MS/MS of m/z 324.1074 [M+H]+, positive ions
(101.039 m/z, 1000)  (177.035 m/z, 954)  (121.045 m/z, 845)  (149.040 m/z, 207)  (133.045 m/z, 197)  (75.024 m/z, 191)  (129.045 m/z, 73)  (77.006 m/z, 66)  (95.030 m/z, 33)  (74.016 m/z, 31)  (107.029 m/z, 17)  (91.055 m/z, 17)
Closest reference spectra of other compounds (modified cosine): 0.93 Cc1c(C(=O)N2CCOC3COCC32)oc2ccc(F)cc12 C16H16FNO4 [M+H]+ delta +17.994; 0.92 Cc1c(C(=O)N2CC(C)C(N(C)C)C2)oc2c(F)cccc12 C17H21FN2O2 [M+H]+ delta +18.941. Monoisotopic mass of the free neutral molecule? 323.0991. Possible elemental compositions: C7H20F2N5O3PS (+2.7 ppm), C16H18FNO3S (+3.0 ppm), C8H14F5N5O3 (-4.8 ppm), C8H17ClF3N5O3 (+9.0 ppm); 54 CHNOPSFCl formulas within 10 ppm. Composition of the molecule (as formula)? C16H18FNO3S. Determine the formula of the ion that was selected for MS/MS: C16H19FNO3S+. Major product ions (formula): 177.035 C10H6FO2+; 149.040 C9H6FO+; 133.045 C9H6F+; 121.045 C8H6F+; 101.039 C8H5+; 77.006 C2H5OS+. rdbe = 8. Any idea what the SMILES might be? Cc1c(C(=O)N2CCS(=O)C(C)(C)C2)oc2ccc(F)cc12. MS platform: Bruker timsTOF Pro 2. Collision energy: 60 eV.
